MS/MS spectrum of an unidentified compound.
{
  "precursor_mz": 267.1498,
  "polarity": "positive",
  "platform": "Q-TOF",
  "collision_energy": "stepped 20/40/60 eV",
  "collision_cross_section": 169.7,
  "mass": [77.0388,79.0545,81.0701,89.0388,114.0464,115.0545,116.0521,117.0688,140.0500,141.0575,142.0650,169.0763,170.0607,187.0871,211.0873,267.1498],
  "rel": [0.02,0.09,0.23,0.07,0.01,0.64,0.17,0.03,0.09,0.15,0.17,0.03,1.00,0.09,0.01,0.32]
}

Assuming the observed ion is [M+H]+, M is 267.1498 - 1.0073 = 266.1425 Da.
At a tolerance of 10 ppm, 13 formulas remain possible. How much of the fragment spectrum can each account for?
C17H18N2O +2.3 ppm, 93%
C7H16F2N8O +3.8 ppm, 84%
C9H22N4O3S +4.7 ppm, 63%
On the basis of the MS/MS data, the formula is C17H18N2O (+2.3 ppm; 10 rings and double bonds).
Proposed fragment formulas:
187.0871 C11H11N2O+, loss of C6H8
170.0607 C11H8NO+, loss of C6H11N
142.0650 C10H8N+, loss of C7H11NO
141.0575 C10H7N+, loss of C7H12NO
115.0545 C9H7+, loss of C8H12N2O
81.0701 C6H9+, loss of C11H10N2O
79.0545 C6H7+, loss of C11H12N2O
Explained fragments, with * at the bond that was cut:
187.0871 *N(*)C(=O)c1ccc(C2(C#N)CC2)cc1
170.0607 *C(=O)c1ccc(C2(C#N)CC2)cc1
142.0650 *c1ccc(C2(C#N)CC2)cc1
141.0575 *c1ccc(C2(C#N)CC2)cc1
Spectrum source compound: C1CC1(C#N)c1ccc(C(=O)N2CC3CC2(C)C3)cc1, C17H18N2O.
